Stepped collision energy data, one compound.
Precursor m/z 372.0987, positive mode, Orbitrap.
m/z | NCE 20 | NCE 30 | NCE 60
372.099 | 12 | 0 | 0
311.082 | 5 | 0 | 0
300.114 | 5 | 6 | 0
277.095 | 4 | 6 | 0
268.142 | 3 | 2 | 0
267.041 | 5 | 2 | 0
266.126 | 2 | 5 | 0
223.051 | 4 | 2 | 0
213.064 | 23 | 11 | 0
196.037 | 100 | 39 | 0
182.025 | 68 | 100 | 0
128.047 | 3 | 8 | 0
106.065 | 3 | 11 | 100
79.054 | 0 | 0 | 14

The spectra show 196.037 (C10H7NNaO2+) as the strongest signal at low energy, with 106.065 (C7H8N+) taking its place at high energy.
Question: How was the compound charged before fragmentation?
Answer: [M+Na]+
Question: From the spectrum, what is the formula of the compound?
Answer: C16H19N3O4S
Question: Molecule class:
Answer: Organoheterocyclic compounds > Lactams > Beta lactams
Question: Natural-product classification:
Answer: Amino acids and Peptides / β-lactams
Question: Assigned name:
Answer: Ampicillin
Question: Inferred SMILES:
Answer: CC1(C)SC2C(NC(=O)C(N)c3ccccc3)C(=O)N2C1C(=O)O
